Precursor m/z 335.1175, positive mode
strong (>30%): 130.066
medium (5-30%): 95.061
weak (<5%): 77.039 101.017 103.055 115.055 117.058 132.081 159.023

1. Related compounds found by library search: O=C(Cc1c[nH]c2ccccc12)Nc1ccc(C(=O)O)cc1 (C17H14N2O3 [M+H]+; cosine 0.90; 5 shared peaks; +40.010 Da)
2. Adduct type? [M+H]+
3. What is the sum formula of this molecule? C15H18N4O3S
4. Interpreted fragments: 130.066 C9H8N+, 103.055 C8H7+, 95.061 C5H7N2+
5. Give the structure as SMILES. Cc1nc(S(=O)(=O)N2Cc3ccccc3CC2C(N)=O)cn1C
6. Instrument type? Bruker timsTOF Pro 2
7. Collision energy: 60 eV
8. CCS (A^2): 173.6
